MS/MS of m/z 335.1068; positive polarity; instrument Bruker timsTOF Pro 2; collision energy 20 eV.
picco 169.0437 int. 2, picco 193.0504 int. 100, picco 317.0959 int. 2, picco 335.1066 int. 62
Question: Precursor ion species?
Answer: [M+H]+
Question: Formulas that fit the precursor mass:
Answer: C16H18N2O4S (+2.4 ppm), C17H19O5P (+7.5 ppm), C11H22ClF2N2O3P (-8.8 ppm); 89 CHNOPSFCl formulas within 10 ppm
Question: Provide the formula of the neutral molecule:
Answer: C16H18N2O4S
Question: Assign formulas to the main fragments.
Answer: 193.0504 C10H9O4+
Question: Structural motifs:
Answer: amide, methoxy, benzene ring, thiazole
Question: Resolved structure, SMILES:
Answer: COc1cc(C(=O)Nc2nc(C(C)C)cs2)cc2c1OCCO2
